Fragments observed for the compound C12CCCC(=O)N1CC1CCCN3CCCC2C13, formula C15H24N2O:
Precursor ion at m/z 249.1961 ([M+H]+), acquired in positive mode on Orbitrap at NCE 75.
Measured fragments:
249.1963:999[C15H25N2O+] 152.1433:502[C10H18N+] 150.1277:427[C10H16N+] 120.0807:382[C8H10N+] 96.0807:393[C6H10N+] 84.0807:823[C5H10N+] 70.0650:867[C4H8N+] 67.0541:379[C5H7+]
